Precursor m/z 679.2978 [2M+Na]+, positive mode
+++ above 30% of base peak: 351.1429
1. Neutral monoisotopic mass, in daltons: 328.1535
2. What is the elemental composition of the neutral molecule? C17H20N4O3
3. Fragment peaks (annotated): 351.1429 C17H20N4NaO3+
4. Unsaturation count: 10
5. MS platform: Bruker timsTOF Pro 2
6. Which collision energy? 20 eV
7. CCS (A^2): 268.6
